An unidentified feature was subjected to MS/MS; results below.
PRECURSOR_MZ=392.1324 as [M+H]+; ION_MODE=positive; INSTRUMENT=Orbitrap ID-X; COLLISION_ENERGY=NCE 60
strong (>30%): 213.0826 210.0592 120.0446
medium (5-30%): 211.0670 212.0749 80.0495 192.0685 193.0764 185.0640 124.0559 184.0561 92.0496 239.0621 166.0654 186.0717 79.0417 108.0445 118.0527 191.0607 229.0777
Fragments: 124.0559 C7H7FN+; 120.0446 C7H6NO+; 80.0495 C5H6N+
Formula: C21H15F2N5O
Rdbe: 16
Smiles: Cc1c(F)cccc1NC(=O)c1nnn(-c2ccccc2F)c1-c1ccncc1
